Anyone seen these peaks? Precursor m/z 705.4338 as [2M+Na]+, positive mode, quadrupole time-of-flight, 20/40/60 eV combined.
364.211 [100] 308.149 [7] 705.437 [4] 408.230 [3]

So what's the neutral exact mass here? 341.2216
Based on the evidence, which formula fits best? C19H27N5O
Proposed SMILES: CC(C)(C)n1nc(C(=O)N2CCCC2Cn2cccn2)cc1C1CC1
